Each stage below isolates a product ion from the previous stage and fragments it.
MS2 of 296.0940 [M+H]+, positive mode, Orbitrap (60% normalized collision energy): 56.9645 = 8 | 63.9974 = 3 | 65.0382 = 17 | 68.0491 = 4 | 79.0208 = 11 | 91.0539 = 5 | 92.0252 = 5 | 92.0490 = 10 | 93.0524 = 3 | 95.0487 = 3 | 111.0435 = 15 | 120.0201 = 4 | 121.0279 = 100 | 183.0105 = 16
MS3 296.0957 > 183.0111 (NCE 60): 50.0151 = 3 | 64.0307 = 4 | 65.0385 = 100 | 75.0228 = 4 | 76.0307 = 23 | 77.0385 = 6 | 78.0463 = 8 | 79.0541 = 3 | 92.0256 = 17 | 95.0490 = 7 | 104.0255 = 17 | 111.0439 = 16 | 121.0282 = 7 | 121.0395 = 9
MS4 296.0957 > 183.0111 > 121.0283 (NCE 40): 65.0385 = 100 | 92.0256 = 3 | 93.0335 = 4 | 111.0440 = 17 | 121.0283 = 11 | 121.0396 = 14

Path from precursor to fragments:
C14H18NO4S+ -(C6H11NO)-> C8H7O3S+ -(CH2OS)-> C7H5O2+
Question: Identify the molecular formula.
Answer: C14H17NO4S
Question: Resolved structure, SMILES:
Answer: CS(=O)(=O)c1ccc(C(=O)N2CCOCC23CC3)cc1
